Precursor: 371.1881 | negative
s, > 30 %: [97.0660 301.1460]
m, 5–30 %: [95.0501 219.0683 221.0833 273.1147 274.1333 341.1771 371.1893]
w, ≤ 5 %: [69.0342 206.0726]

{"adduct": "[M-H]-", "candidate_formulas": "C20H33FOS2 (-0.8 ppm), C23H24N4O (+1.0 ppm), C16H34Cl2N2O3 (+2.0 ppm), C17H31F3O3S (+2.1 ppm), C22H29ClN2O (-3.9 ppm); 61 CHNOPSFCl formulas within 10 ppm", "formula": "C23H24N4O", "fragments": "341.1771 C22H21N4-, 301.1460 C19H17N4-, 274.1333 C18H16N3-, 273.1147 C17H13N4-, 221.0833 C13H9N4-, 219.0683 C13H7N4-, 97.0660 C6H9O-, 95.0501 C6H7O-", "groups": "benzene ring, pyridine, pyrimidine", "smiles": "c1cncc(-c2nc(NC3C4CCOC4C34CCCC4)c3ccccc3n2)c1", "instrument": "Bruker timsTOF Pro 2", "collision_energy": "40 eV", "ccs": "193.8"}
